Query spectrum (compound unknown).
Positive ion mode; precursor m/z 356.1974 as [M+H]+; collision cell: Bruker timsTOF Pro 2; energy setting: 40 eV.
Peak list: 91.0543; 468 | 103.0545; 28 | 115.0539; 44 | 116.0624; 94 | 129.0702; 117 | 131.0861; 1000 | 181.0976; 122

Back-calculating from [M+H]+, 356.1974 - 1.0073 yields a neutral mass of 355.1901 Da.
Mass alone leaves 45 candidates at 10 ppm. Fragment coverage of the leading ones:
C20H25N3O3 +1.5 ppm, 98%
C17H26FN3O4 -1.7 ppm, 98%
C14H26N7O2P +4.4 ppm, 98%
C13H22FN9O2 +5.8 ppm, 98%
Rather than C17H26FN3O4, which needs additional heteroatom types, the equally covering C20H25N3O3 is selected (+1.5 ppm, RDBE 10).
Working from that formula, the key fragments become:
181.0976 C9H13N2O2+, loss of C11H13NO
131.0861 C10H11+, loss of C10H15N3O3
129.0702 C10H9+, loss of C10H17N3O3
116.0624 C9H8+, loss of C11H18N3O3
115.0539 C9H7+, loss of C11H19N3O3
91.0543 C7H7+, loss of C13H19N3O3; benzyl/tropylium
Structural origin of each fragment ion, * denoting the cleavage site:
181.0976 *CN1CC2(C)C(=O)NC(=O)C2(C)C1
131.0861 *C(c1ccccc1)C1CC1
129.0702 *C(c1ccccc1)C1CC1
91.0543 *C(*)c1ccccc1
Formula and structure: C20H25N3O3; CC12CN(CC(=O)NC(c3ccccc3)C3CC3)CC1(C)C(=O)NC2=O
